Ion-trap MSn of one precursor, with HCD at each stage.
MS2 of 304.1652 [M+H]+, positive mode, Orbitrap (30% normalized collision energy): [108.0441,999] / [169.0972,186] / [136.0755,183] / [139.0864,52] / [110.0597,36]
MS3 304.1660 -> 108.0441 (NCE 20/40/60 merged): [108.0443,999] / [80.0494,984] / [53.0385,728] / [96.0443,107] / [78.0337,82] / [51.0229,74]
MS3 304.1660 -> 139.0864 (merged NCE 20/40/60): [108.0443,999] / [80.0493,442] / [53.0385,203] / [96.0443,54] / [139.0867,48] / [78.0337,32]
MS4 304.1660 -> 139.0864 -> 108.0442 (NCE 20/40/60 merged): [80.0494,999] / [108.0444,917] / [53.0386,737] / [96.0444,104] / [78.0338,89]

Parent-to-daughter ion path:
C16H22N3O3+ -(C10H16N2O2)-> C6H6NO+
C16H22N3O3+ -(C9H11NO2)-> C7H11N2O+ -(CH5N)-> C6H6NO+
1. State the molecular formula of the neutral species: C16H21N3O3
2. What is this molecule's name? 2-(3,5-DIMETHYL-1,2-OXAZOL-4-YL)-N-[(2-ETHOXYPYRIDIN-3-YL)METHYL]-N-METHYLACETAMIDE
3. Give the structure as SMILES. CCOc1ncccc1CN(C)C(=O)Cc1c(C)noc1C
